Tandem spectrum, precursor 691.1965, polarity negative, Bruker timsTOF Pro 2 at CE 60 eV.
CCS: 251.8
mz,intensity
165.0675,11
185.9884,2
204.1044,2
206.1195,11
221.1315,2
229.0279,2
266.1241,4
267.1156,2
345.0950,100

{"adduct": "[2M-H]-", "formula": "C14H22N2O4S2", "groups": "amide; sulfonamide; thioether; furan", "smiles": "CCC1(CC)CN(C(=O)c2cc(S(N)(=O)=O)oc2C)CCS1"}
